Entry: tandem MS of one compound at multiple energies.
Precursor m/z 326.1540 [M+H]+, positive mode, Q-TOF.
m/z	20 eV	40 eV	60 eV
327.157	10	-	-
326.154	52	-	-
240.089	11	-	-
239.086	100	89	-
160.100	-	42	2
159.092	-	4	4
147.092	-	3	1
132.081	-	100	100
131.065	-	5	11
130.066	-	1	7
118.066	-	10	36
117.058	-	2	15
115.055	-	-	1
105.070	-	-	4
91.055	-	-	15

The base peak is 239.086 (C11H15N2O2S+) when the collision energy is low and 132.081 (C9H10N+) when it is high.
{"fragments": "239.086 C11H15N2O2S+; 160.100 C10H12N2+; 132.081 C9H10N+; 131.065 C5H11N2S+; 118.066 C8H8N+; 117.058 C8H7N+; 91.055 C7H7+", "formula": "C15H23N3O3S", "smiles": "CN(C)C(=O)CCN1CCN(S(C)(=O)=O)c2ccccc2C1"}
